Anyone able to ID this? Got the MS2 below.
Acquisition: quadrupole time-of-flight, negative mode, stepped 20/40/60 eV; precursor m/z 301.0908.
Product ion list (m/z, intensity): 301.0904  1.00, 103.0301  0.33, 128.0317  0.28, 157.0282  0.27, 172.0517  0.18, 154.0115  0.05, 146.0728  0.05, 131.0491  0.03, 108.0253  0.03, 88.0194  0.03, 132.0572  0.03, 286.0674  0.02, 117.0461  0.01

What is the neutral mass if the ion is [M-H]-? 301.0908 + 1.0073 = 302.0981 Da.
52 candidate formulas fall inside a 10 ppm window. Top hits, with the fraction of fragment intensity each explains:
C15H12F2N4O +0.5 ppm, 91%
C12H13F3N4O2 -3.3 ppm, 89%
C11H19N4O2PS +4.8 ppm, 73%
Top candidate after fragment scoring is C15H12F2N4O at +0.5 ppm with RDBE 11.
Observed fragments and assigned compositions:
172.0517 C9H6N3O-, loss of C6H5F2N
157.0282 C8H3N3O-, loss of C7H8F2N
154.0115 C7H2F2NO-, loss of C8H9N3
146.0728 C8H8N3-, loss of C7H3F2NO
132.0572 C7H6N3-, loss of C8H5F2NO
128.0317 C6H4F2N-, loss of C9H7N3O
108.0253 C6H3FN-, loss of C9H8FN3O
103.0301 C6H3N2-, loss of C9H8F2N2O
88.0194 C6H2N-, loss of C9H9F2N3O
Likely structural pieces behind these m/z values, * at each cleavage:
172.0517 *C(=O)CN(C)c1ccc(C#N)nc1
157.0282 *C(=O)CN(*)c1ccc(C#N)nc1
154.0115 *C(=O)Nc1cc(F)cc(F)c1
146.0728 *CN(C)c1ccc(C#N)nc1
Verdict: CN(CC(=O)Nc1cc(F)cc(F)c1)c1ccc(C#N)nc1 (formula C15H12F2N4O).
